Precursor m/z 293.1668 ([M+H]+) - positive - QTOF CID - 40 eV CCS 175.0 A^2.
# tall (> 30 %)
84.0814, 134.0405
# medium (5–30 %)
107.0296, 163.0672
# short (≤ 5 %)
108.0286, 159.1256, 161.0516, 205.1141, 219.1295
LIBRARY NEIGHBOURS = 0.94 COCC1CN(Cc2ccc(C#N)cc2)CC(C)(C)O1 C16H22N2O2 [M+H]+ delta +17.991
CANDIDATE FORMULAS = C16H21FN2O2 (+2.8 ppm), C11H22ClFN6 (+5.7 ppm), C19H20N2O (+6.7 ppm), C11H19F3N6 (-9.6 ppm); 15 CHNOPSFCl formulas within 10 ppm
FORMULA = C16H21FN2O2
RDBE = 7
SMILES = COCC1CN(Cc2ccc(C#N)c(F)c2)CC(C)(C)O1
